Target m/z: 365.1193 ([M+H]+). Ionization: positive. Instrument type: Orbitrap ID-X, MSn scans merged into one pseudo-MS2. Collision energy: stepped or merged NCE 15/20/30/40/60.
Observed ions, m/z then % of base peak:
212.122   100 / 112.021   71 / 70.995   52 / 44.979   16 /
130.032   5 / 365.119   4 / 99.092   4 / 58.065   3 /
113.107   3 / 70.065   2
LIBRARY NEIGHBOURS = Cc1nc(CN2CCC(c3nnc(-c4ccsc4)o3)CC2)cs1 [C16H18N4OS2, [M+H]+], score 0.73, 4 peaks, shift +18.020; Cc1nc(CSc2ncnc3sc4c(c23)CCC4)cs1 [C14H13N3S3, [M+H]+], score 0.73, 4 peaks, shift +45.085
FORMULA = C17H21ClN4OS
FRAGMENTS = 212.122 C10H18N3S+, 112.021 C5H6NS+, 99.092 C5H11N2+
SMILES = Cc1nc(CN2CCCN(C(=O)Nc3cccc(Cl)c3)CC2)cs1
